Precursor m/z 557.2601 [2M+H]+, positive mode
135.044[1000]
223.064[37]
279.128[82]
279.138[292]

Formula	C14H18N2O4
Diagnostic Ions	135.044 = methylenedioxybenzyl or methoxybenzoyl
Name	N-[(1,3-dioxaindan-5-yl)methyl]-4-hydroxy-N-methylpyrrolidine-2-carboxamide
Smiles	CN(Cc1ccc2c(c1)OCO2)C(=O)C1CC(O)CN1
Instrument	Bruker timsTOF Pro 2
Collision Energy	40 eV
Ccs	222.1
